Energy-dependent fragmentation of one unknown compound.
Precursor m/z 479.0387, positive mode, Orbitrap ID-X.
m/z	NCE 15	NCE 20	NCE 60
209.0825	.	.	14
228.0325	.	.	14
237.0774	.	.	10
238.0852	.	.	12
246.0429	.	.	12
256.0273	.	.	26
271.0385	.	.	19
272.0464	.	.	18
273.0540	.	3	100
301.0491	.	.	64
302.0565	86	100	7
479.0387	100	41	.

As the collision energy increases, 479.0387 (C20H14ClF2N4O4S+) gives way to 273.0540 (C13H10ClN4O+) as the dominant ion.
{"adduct": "[M+H]+", "formula": "C20H13ClF2N4O4S", "smiles": "c1c(-c2cnc(OC)c(NS(=O)(=O)c3ccc(F)cc3F)c2)ccc2ncc(Cl)c(=O)n12", "name": "PI3K/mTOR Inhibitor-2"}
